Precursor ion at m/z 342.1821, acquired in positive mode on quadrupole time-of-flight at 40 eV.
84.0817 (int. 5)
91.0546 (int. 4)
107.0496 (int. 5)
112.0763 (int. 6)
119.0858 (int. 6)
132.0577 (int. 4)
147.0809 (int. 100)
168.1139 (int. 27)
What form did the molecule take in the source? [M+H]+. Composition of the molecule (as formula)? C19H23N3O3. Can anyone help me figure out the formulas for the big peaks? 168.1139 C8H14N3O+, 147.0809 C10H11O+, 119.0858 C9H11+, 112.0763 C6H10NO+, 107.0496 C7H7O+. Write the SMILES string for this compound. C1CC(c2nc(C)no2)CCN1C(=O)C1CCCc2c(O)cccc21.
